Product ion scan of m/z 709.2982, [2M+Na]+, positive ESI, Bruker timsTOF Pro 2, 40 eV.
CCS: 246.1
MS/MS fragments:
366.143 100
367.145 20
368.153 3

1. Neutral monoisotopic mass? 343.1532
2. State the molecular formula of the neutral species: C18H21N3O4
3. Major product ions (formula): 366.143 C18H21N3NaO4+
